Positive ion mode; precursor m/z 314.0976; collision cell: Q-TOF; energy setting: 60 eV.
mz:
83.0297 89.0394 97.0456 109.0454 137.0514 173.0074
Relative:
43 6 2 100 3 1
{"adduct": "[M+H]+", "formula": "C13H16FN3O3S", "smiles": "CCc1noc(CN(C)S(=O)(=O)c2cc(C)ccc2F)n1"}
